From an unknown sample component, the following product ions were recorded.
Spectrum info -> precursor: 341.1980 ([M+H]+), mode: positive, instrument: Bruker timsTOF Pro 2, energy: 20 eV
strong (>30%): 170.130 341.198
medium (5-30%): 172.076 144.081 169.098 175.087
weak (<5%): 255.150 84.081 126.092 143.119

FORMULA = C19H24N4O2
SMILES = c1(C)ccc2c(CC(=O)N3CCC(N4CCNC4=O)CC3)c[nH]c2c1
